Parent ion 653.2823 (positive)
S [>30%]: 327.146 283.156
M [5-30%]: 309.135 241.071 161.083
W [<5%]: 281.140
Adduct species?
[2M+H]+
What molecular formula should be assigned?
C17H18N4O3
Fragment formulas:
327.146 C17H19N4O3+, 283.156 C16H19N4O+, 161.083 C8H9N4+
Exam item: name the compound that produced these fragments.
2-{[3-(4H-1,2,4-triazol-3-yl)phenyl]carbamoyl}spiro[3.3]heptane-2-carboxylic acid
Candidate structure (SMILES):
O=C(O)C1(C(=O)Nc2cccc(-c3nnc[nH]3)c2)CC2(CCC2)C1
Instrument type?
Bruker timsTOF Pro 2
CE:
40 eV
Collision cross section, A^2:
252.9
